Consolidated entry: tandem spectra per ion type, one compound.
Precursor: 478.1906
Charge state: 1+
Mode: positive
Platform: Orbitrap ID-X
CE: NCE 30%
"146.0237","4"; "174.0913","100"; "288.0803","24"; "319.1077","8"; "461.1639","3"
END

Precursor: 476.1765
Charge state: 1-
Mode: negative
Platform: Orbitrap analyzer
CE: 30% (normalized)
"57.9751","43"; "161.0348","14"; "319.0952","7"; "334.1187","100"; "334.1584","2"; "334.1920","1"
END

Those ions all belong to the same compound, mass 477.1833 from 478.1906 as [M+H]+, 477.1838 from 476.1765 as [M-H]-.
Question: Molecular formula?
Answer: C25H27N5O3S
Question: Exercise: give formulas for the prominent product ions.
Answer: from the [M-H]- precursor, 334.1187 C19H16N3O3-; 319.0952 C18H13N3O3-
Question: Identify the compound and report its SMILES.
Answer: COc1ccc2[nH]cc(CCNC(=O)c3cccc(NC(=O)c4nnc(CC(C)C)s4)c3)c2c1
Question: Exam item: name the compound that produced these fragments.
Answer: N-(3-{[2-(5-METHOXY-1H-INDOL-3-YL)ETHYL]CARBAMOYL}PHENYL)-5-(2-METHYLPROPYL)-1,3,4-THIADIAZOLE-2-CARBOXAMIDE
